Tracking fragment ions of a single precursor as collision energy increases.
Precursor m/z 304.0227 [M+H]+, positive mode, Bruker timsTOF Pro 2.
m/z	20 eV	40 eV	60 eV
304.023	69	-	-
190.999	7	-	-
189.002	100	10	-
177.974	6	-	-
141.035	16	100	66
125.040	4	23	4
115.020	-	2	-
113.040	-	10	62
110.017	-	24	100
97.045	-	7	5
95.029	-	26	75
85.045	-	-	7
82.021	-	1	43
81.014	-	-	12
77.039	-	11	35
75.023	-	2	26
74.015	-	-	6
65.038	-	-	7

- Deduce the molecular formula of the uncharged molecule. C10H10FN3O3S2
- Deduced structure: COc1ccc(S(=O)(=O)Nc2nnc(C)s2)c(F)c1
